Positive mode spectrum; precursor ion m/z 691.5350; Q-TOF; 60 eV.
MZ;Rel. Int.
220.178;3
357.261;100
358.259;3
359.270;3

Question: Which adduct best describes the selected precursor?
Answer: [2M+Na]+
Question: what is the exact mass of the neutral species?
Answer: 334.2733
Question: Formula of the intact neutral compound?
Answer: C19H34N4O
Question: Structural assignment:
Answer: CN1CCN(CC2CCN(C(=O)NCC3CC=CCC3)CC2)CC1
Question: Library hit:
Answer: N-[(cyclohex-3-en-1-yl)methyl]-4-[(4-methylpiperazin-1-yl)methyl]piperidine-1-carboxamide
